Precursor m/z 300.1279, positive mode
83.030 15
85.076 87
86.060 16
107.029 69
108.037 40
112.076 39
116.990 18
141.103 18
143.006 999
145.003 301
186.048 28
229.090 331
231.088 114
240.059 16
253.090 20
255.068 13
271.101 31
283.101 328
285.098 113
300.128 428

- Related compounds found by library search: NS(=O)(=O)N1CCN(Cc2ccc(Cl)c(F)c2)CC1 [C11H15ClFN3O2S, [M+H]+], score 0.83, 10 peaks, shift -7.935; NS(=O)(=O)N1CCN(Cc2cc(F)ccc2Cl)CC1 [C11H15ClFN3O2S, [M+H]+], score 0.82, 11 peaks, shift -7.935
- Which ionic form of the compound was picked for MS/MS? [M+H]+
- Monoisotopic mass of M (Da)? 299.1201
- What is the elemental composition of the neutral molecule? C14H19ClFN3O
- Which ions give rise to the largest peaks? 283.101 C14H17ClFN2O+, 271.101 C13H17ClFN2O+, 229.090 C11H15ClFN2+, 143.006 C7H5ClF+, 112.076 C6H10NO+, 108.037 C7H5F+, 107.029 C7H4F+, 85.076 C4H9N2+
- Substructures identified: amide; primary amine; tertiary amine; benzene ring; piperazine; aryl fluoride; aryl chloride
- Translate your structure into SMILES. NCCC(=O)N1CCN(Cc2c(F)cccc2Cl)CC1
- Instrument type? Bruker timsTOF Pro 2
- CE: 20/40/60 eV combined
- CCS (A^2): 173.2
